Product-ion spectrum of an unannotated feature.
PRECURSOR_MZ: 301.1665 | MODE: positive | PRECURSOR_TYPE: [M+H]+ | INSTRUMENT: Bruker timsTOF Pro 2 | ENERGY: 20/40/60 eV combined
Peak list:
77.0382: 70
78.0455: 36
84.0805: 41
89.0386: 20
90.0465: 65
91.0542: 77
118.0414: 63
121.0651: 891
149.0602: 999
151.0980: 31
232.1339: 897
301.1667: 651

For [M+H]+ the neutral molecule weighs 301.1665 - 1.0073 = 300.1592.
Elemental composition C16H20N4O2 (+2.0 ppm, RDBE 9), picked from 25 formulas within 10 ppm.
Product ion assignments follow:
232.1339 C14H18NO2+, loss of C2H3N3
149.0602 C9H9O2+, loss of C7H12N4
121.0651 C8H9O+, loss of C8H12N4O
91.0542 C7H7+, loss of C9H14N4O2; benzyl/tropylium
77.0382 C6H5+, loss of C10H16N4O2; phenyl
Fragment-to-structure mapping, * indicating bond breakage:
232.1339 *C1CCCCN1Cc1ccc(C(=O)OC)cc1
149.0602 *Cc1ccc(C(=O)OC)cc1
121.0651 *Cc1ccc(C(*)=O)cc1
91.0542 *Cc1ccc(*)cc1
Pretty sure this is c1(C2CCCCN2Cc2ccc(C(=O)OC)cc2)nnc[nH]1 - formula checks out as C16H20N4O2.
